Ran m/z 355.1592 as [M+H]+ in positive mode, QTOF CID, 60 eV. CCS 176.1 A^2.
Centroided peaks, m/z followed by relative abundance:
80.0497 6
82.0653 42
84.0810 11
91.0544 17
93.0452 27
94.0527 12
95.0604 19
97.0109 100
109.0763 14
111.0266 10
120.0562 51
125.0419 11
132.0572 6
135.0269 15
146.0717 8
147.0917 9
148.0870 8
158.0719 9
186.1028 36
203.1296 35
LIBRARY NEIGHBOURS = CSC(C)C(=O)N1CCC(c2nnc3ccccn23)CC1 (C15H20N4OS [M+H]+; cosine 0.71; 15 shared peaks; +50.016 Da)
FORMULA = C19H22N4OS
SMILES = s1cccc1CCCC(=O)N1CCC(c2nnc3ccccn23)CC1
NAME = 4-(thiophen-2-yl)-1-(4-{[1,2,4]triazolo[4,3-a]pyridin-3-yl}piperidin-1-yl)butan-1-one
